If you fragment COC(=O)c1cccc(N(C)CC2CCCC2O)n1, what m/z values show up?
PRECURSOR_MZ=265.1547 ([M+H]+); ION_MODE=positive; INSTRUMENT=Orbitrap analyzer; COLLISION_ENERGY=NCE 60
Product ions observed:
44.049 (0.75) "C2H6N+"
79.054 (0.43) "C6H7+"
80.049 (0.40) "C5H6N+"
81.070 (0.71) "C6H9+"
92.049 (0.18) "C6H6N+"
94.028 (0.43) "C5H4NO+"
96.044 (0.27) "C5H6NO+"
107.060 (0.80) "C6H7N2+"
119.060 (1.00) "C7H7N2+"
121.076 (0.17) "C7H9N2+"
179.081 (0.35) "C9H11N2O2+"
185.106 (0.17) "C12H13N2+"
